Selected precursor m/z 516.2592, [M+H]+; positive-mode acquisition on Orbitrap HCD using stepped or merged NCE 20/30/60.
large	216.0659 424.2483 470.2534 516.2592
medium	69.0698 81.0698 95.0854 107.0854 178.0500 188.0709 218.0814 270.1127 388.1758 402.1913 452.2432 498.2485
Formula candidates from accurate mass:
C28H37NO8 (0.0 ppm), C18H35F2N7O8 (+0.8 ppm), C29H33N5O4 (-2.6 ppm), C17H39ClN9O5P (+3.7 ppm), C24H39ClFN5O2S (+4.3 ppm); 105 CHNOPSFCl formulas within 5 ppm
What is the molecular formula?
C28H37NO8
Which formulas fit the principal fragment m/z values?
470.2534 C27H36NO6+; 424.2483 C26H34NO4+; 216.0659 C12H10NO3+
Class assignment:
Carboxylic acids and derivatives / Amino acids, peptides, and analogues
What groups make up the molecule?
carboxylic acid; lactam; phenol; alcohol; benzene ring; prenyl
Structure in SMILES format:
CC(C)=CCCC(C)=CCCC1(C)Oc2c(c(O)cc3c2CN(C(CCC(=O)O)C(=O)O)C3=O)CC1O
